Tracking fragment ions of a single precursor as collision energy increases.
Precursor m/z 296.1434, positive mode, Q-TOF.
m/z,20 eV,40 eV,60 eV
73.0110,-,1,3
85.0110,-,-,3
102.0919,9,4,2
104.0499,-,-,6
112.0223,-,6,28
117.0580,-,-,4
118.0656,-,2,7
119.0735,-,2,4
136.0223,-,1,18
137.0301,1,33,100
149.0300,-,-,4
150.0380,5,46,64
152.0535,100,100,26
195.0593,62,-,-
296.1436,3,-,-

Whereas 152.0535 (C8H10NS+) is the most intense fragment under gentle conditions, 137.0301 (C7H7NS+) prevails under harsh ones.
So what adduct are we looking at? [M+H]+. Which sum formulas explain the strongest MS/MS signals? 195.0593 C9H11N2OS+, 152.0535 C8H10NS+, 150.0380 C8H8NS+, 137.0301 C7H7NS+, 136.0223 C7H6NS+, 112.0223 C5H6NS+. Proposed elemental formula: C14H21N3O2S. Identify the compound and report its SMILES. Cc1cnc(C(NC(=O)N2CCOCC2C)C2CC2)s1. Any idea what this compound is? N-[cyclopropyl(5-methyl-1,3-thiazol-2-yl)methyl]-3-methylmorpholine-4-carboxamide.
